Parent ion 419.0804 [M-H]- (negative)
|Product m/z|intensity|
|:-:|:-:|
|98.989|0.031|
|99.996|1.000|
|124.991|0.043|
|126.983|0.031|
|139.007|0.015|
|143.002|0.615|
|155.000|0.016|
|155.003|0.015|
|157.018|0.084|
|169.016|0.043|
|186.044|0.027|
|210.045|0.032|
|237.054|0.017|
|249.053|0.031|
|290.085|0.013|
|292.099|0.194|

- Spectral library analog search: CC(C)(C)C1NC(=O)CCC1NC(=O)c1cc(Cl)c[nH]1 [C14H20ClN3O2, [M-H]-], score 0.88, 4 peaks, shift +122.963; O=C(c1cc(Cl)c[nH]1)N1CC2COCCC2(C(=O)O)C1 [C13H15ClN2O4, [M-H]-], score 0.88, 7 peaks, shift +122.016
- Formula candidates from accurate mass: C15H27Cl2FN2O2S2 (+0.4 ppm), C15H24Cl2F6S (-0.8 ppm), C18H18Cl2N6O2 (+2.0 ppm), C24H12F4N2O (-2.1 ppm), C19H23Cl2FO5 (-7.1 ppm); 275 CHNOPSFCl formulas within 10 ppm
- Elemental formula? C18H18Cl2N6O2
- What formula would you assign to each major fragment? 292.099 C13H15ClN5O-, 157.018 C6H6ClN2O-, 143.002 C5H4ClN2O-, 124.991 C5H2ClN2-, 99.996 C4H3ClN-, 98.989 C4H2ClN-
- functional_groups: amide; piperazine; pyrazole; aryl chloride
- Give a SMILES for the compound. Cn1cc(C2CN(C(=O)c3cc(Cl)c[nH]3)CCN2C(=O)c2cc(Cl)c[nH]2)cn1
- Instrument: Bruker timsTOF Pro 2
- Collision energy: 60 eV
- CCS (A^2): 197.4
